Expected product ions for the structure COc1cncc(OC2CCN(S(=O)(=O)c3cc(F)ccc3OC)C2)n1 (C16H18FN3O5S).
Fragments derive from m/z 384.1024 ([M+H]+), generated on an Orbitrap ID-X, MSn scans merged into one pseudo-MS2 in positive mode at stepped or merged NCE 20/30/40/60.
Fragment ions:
30-100%:
75.0228 / 97.0448 / 113.0395 / 123.0352 / 127.0501 / 189.0017 / 207.0124 / 258.0597 / 384.1024
5-30%:
67.0290 / 77.0385 / 141.0347
